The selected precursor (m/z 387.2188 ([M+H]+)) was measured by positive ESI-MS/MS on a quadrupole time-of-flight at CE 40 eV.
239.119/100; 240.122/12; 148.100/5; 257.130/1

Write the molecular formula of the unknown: C24H26N4O
The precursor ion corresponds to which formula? C24H27N4O+
Moieties: amide, benzene ring, pyridine, pyrrolidine, imidazole
SMILES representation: n12c(-c3ccccc3)nc(C(=O)N3CCCC3c3ccncc3)c1CCCCC2
